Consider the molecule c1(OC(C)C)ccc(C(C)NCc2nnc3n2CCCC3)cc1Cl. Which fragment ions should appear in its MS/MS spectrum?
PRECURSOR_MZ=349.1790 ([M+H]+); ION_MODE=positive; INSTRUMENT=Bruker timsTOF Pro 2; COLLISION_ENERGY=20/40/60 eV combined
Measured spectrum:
124.087 : 999, 155.026 : 539, 349.180 : 538, 153.114 : 448, 136.087 : 164
91.055 : 114, 120.057 : 67, 82.041 : 57, 197.073 : 54
